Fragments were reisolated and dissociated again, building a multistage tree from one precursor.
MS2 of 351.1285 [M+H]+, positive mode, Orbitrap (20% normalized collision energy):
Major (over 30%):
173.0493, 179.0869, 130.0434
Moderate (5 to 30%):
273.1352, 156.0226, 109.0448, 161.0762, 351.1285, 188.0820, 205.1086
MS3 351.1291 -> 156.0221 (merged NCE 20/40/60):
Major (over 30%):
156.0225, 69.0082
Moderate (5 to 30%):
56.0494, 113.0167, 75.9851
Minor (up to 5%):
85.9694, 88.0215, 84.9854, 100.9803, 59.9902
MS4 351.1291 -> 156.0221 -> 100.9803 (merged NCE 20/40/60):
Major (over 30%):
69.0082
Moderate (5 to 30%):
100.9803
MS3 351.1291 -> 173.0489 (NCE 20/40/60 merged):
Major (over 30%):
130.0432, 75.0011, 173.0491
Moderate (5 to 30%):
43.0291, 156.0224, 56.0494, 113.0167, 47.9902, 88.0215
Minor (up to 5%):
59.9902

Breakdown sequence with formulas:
C16H20FN4O2S+ -(C11H14FNO)-> C5H6N3OS+ -(C3H5N)-> C2HN2OS+
C16H20FN4O2S+ -(C11H11FO)-> C5H9N4OS+
FORMULA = C16H19FN4O2S
SMILES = CCc1nnc(NC(=O)NC2(c3ccc(F)cc3)CCOCC2)s1
